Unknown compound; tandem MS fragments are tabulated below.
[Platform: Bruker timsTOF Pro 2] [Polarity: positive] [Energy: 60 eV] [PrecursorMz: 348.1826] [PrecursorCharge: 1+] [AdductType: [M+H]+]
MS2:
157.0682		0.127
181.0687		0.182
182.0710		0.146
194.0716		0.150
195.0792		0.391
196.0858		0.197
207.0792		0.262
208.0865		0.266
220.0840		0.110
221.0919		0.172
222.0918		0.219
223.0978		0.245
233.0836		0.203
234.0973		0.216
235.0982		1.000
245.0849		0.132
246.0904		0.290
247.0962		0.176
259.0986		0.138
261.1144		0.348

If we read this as [M+H]+, the neutral should be 348.1826 - 1.0073 = 347.1753 Da.
Even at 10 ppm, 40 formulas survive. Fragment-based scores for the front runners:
C17H30FNOS2 +0.1 ppm, 58%
C9H26FN7O4S +0.6 ppm, 67%
C20H21N5O +2.1 ppm, 84%
C12H22F5N5O +2.5 ppm, 64%
C12H25N7O3S +3.9 ppm, 84%
Equal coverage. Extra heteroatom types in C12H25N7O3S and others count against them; C20H21N5O stands (+2.1 ppm, RDBE 13).
Subformula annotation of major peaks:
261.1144 C16H13N4+, loss of C4H9NO
247.0962 C15H11N4+, loss of C5H11NO
235.0982 C14H11N4+, loss of C6H11NO
233.0836 C14H9N4+, loss of C6H13NO
223.0978 C13H11N4+, loss of C7H11NO
208.0865 C13H10N3+, loss of C7H12N2O
196.0858 C12H10N3+, loss of C8H12N2O
All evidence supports C20H21N5O with the connectivity CNC(=O)C1CCCN(c2cc(C)c(C#N)c3nc4ccccc4n23)C1.
